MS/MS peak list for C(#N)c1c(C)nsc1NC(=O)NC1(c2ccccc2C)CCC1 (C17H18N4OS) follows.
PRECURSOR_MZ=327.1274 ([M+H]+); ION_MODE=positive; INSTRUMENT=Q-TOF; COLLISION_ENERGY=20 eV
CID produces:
strong (>30%): 140.029 183.034
medium (5-30%): 145.102 327.129
weak (<5%): 117.071
